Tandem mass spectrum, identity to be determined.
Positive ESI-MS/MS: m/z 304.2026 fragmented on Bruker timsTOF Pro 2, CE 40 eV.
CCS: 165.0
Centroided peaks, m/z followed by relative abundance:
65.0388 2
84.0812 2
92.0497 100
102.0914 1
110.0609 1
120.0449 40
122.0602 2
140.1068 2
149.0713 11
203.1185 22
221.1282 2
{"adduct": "[M+H]+", "neutral_mass": "303.1947", "diagnostic_ions": "84.0812 = tetrahydropyridinium (piperidine type)", "formula": "C17H25N3O2", "rdbe": "7", "groups": "amide; tertiary amine; pyridine; piperidine; morpholine", "smiles": "Cc1cccc(C(=O)N2CCC(N3CCOC(C)C3)CC2)n1", "name": "2-methyl-4-[1-(6-methylpyridine-2-carbonyl)piperidin-4-yl]morpholine"}
